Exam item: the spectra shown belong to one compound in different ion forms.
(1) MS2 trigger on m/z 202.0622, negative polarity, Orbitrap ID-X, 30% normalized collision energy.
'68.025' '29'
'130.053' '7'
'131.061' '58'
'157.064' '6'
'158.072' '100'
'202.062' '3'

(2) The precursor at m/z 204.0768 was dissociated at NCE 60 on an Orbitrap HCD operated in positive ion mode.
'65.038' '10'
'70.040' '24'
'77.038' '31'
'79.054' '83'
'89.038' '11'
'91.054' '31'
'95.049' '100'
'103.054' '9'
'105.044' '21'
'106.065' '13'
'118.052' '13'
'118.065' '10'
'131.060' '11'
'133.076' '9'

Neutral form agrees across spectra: 203.0695 from 202.0622 as [M-H]-, 203.0695 from 204.0768 as [M+H]+.
Candidate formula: C10H9N3O2. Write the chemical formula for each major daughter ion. from the [M+H]+ precursor, 95.049 C6H7O+, 91.054 C7H7+, 79.054 C6H7+, 77.038 C6H5+, 70.040 C2H4N3+. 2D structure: Cc1cc(-n2cncn2)ccc1C(=O)O.
